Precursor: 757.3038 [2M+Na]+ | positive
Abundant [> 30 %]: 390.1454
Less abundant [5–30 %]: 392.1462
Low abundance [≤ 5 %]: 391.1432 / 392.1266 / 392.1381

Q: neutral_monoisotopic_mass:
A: 367.1566
Q: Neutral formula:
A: C17H25N3O4S
Q: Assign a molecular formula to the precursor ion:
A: C34H50N6NaO8S2+
Q: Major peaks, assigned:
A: 390.1454 C17H25N3NaO4S+
Q: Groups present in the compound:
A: amide, aniline nitrogen, sulfonamide, benzene ring
Q: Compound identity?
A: 3-(cyclopentylformamido)-N-[(2-methanesulfonamidophenyl)methyl]propanamide
Q: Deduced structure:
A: C(=O)(CCNC(=O)C1CCCC1)NCc1ccccc1NS(C)(=O)=O
Q: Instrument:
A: Bruker timsTOF Pro 2
Q: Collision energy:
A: 20/40/60 eV combined
Q: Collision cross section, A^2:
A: 263.1
